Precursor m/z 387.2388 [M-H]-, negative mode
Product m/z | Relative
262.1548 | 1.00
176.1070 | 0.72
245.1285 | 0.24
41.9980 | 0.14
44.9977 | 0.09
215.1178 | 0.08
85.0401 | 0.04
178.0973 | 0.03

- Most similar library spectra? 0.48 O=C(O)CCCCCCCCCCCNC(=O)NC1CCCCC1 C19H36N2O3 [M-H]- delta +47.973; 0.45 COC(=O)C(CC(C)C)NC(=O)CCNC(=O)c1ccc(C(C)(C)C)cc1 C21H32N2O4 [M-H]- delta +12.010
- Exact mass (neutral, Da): 388.2474
- Proposed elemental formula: C21H32N4O3
- Assign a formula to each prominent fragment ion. 262.1548 C14H20N3O2-, 245.1285 C14H17N2O2-, 176.1070 C11H14NO-
- Can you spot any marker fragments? 41.9980 = cyanate
- Unsaturation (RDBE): 8
- Propose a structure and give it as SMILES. CC(C)(C)C(=O)Nc1ccc(C(=O)NCCNC(=O)NC2CCCCC2)cc1
- Which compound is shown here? N-(2-(3-cyclohexylureido)ethyl)-4-pivalamidobenzamide
- MS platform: Orbitrap ID-X
- Energy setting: NCE 60
